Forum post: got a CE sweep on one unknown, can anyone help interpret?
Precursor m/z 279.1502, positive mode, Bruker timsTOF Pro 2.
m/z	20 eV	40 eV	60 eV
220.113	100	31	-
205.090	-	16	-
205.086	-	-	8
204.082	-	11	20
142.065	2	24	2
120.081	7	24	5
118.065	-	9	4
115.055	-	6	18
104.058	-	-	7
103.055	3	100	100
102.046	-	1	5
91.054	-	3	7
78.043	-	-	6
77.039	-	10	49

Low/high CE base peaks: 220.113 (C16H14N+) / 103.055 (C8H7+).
adduct	[M+H]+
fragments	220.113 C16H14N+, 205.090 C15H11N+, 204.082 C15H10N+, 142.065 C10H8N+, 120.081 C8H10N+, 115.055 C9H7+, 103.055 C8H7+, 77.039 C6H5+
formula	C18H18N2O
smiles	CC(=O)NCC(c1ccccc1)c1c[nH]c2ccccc12
name	N-[2-(1H-indol-3-yl)-2-phenylethyl]acetamide
